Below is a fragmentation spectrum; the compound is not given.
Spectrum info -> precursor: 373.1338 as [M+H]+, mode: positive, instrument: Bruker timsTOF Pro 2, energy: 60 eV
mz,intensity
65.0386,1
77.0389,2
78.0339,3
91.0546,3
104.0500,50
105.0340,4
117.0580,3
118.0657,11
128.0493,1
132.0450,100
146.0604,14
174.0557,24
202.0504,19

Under [M+H]+, neutral M equals 373.1338 - 1.0073 = 372.1265 Da.
Only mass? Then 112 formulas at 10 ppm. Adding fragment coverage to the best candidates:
C18H18ClFN6 -0.1 ppm, 100%
C11H20N10OS2 +0.6 ppm, 100%
C18H17F5N2O +1.1 ppm, 100%
C13H15F3N8O2 -1.3 ppm, 100%
C18H20N4O3S +2.5 ppm, 100%
No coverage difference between C18H20N4O3S and C18H18ClFN6 was observed; formula = C18H20N4O3S (+2.5 ppm, RDBE 11).
What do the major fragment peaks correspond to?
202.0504 C11H8NO3+, loss of C7H13N3S
174.0557 C10H8NO2+, loss of C8H13N3OS
146.0604 C9H8NO+, loss of C9H13N3O2S
132.0450 C8H6NO+, loss of C10H15N3O2S
118.0657 C8H8N+, loss of C10H13N3O3S
117.0580 C8H7N+, loss of C10H14N3O3S
105.0340 C7H5O+, loss of C11H16N4O2S; benzoyl
104.0500 C7H6N+, loss of C11H15N3O3S
Candidate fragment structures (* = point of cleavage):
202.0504 *C(=O)c1cccc(N2C(=O)CCC2=O)c1
174.0557 *c1cccc(N2C(=O)CCC2=O)c1
105.0340 *C(=O)c1cccc(*)c1
Result: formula C18H20N4O3S, SMILES CCC(CC)c1nnc(NC(=O)c2cccc(N3C(=O)CCC3=O)c2)s1
